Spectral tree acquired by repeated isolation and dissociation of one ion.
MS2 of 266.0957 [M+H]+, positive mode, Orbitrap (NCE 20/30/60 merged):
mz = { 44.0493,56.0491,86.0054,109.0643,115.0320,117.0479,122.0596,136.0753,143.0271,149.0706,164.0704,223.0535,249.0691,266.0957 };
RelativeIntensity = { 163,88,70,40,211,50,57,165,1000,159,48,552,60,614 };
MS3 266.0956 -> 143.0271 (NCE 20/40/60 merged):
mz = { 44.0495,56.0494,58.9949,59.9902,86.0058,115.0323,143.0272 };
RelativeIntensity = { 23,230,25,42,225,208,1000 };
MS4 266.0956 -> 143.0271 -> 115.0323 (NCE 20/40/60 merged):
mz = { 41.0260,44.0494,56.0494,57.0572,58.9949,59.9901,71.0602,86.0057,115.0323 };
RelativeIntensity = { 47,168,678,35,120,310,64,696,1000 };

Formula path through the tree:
C12H16N3O2S+ -(C7H9NO)-> C5H7N2OS+ -(CO)-> C4H7N2S+
formula: C12H15N3O2S
smiles: COc1ccc(NC(=O)CSC2=NCCN2)cc1
